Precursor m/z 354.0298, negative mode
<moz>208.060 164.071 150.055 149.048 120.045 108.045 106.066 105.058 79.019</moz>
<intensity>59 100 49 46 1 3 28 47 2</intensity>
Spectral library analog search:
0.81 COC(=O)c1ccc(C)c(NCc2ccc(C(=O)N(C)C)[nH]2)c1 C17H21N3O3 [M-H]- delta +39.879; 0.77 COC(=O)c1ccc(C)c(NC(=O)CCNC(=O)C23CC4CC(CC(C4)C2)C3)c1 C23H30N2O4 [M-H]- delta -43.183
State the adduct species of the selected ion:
[M-H]-
Chemical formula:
C16H15Cl2NO4
Fragment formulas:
208.060 C10H10NO4-, 164.071 C9H10NO2-, 150.055 C8H8NO2-
Propose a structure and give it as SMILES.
COC(=O)C1=C(C)NC(C)=C(C(=O)O)C1c1cccc(Cl)c1Cl
Name:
4-(2,3-Dichlorophenyl)-5-(methoxycarbonyl)-2,6-dimethyl-1,4-dihydropyridine-3-carboxylic acid
Instrument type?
Orbitrap ID-X, MSn scans merged into one pseudo-MS2
Energy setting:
merged NCE 15/20/40/60
